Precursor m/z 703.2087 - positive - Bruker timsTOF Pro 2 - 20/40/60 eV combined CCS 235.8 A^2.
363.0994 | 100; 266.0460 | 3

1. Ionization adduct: [2M+Na]+
2. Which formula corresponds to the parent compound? C15H20N2O5S
3. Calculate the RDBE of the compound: 7
4. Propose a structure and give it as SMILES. CNS(=O)(=O)c1ccc(CCC(=O)N2CCCC2C(=O)O)cc1
5. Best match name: (2R)-1-{3-[4-(methylsulfamoyl)phenyl]propanoyl}pyrrolidine-2-carboxylic acid
